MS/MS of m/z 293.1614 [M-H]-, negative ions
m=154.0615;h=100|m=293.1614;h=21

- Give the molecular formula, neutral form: C14H22N4O3
- Note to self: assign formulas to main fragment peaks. 154.0615 C6H8N3O2-
- Degrees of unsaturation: 6
- Which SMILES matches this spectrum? COC(=O)c1cc(NC(=O)NCC2(C(C)C)CC2)n(C)n1
- Compound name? methyl 1-methyl-5-[({[1-(propan-2-yl)cyclopropyl]methyl}carbamoyl)amino]-1H-pyrazole-3-carboxylate
- Instrument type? Orbitrap ID-X
- Which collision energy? NCE 20
